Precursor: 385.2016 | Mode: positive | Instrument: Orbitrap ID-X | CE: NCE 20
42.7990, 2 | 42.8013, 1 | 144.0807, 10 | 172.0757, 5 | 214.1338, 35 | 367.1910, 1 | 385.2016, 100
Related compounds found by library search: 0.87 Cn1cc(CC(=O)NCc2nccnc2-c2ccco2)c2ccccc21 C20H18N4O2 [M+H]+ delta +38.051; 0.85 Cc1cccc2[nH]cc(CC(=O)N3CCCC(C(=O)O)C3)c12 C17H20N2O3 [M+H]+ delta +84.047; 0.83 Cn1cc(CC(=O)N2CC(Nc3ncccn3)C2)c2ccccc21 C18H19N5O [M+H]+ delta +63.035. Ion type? [M+H]+. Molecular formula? C24H24N4O. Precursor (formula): C24H25N4O+. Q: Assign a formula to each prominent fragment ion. 214.1338 C13H16N3+; 172.0757 C11H10NO+; 144.0807 C10H10N+. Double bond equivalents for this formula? 15. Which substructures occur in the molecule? amide; benzene ring; pyridine; indole; piperidine. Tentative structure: Cn1cc(CC(=O)N2CCC(c3ccc4cccnc4n3)CC2)c2ccccc21. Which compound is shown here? 2-(1-methyl-1H-indol-3-yl)-1-[4-(1,8-naphthyridin-2-yl)piperidin-1-yl]ethan-1-one.
